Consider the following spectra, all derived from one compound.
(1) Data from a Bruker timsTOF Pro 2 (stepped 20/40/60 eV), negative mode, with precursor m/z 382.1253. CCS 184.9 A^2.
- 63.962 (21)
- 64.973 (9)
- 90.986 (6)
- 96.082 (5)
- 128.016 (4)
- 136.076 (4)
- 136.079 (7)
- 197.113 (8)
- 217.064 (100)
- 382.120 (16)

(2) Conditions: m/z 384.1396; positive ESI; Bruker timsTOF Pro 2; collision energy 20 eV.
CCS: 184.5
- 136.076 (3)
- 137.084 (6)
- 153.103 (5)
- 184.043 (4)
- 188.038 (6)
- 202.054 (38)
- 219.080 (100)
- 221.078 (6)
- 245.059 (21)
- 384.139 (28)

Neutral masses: 383.1326 from 382.1253 as [M-H]-; 383.1323 from 384.1396 as [M+H]+.
Formula: C17H22FN3O4S
Fragments: from the [M-H]- precursor, 136.076 C8H10NO-; 128.016 C5H6NOS-; 96.082 C6H10N-; 90.986 C2H3O2S-; 63.962 O2S-
Name: N2-[2-(3-fluorophenyl)ethyl]-N8-methyl-5,5-dioxo-5lambda6-thia-2-azaspiro[3.4]octane-2,8-dicarboxamide
Smiles: c1ccc(F)cc1CCNC(=O)N1CC2(C1)C(C(=O)NC)CCS2(=O)=O
